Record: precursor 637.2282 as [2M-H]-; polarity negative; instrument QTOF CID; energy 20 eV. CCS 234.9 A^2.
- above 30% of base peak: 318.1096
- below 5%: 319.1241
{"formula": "C15H17N3O5"}
